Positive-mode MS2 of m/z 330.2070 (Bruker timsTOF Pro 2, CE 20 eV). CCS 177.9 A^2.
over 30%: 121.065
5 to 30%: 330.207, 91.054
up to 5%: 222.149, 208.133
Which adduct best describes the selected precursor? [M+H]+. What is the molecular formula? C20H27NO3. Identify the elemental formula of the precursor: C20H28NO3+. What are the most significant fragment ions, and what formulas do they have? 222.149 C13H20NO2+; 121.065 C8H9O+; 91.054 C7H7+. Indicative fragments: 91.054 = benzyl/tropylium. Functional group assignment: amide; methoxy; benzene ring. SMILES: O=C(C1C2CCCC21)N(Cc1ccccc1OC)CC1CCCO1.
